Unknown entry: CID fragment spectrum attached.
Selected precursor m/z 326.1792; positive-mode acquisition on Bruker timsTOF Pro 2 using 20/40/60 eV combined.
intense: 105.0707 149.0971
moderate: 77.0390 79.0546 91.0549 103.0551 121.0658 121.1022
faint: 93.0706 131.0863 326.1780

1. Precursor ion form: [M+H]+
2. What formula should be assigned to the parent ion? C17H28NO3S+
3. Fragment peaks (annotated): 149.0971 C10H13O+, 121.0658 C8H9O+, 105.0707 C8H9+, 79.0546 C6H7+, 77.0390 C6H5+
4. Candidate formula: C17H27NO3S
5. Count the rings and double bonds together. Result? 5
6. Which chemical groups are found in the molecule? secondary amine; benzene ring
7. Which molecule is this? N-[(2-ethoxy-4-methylphenyl)methyl]-2-methanesulfonylcyclohexan-1-amine
8. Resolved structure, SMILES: CCOc1cc(C)ccc1CNC1CCCCC1S(C)(=O)=O
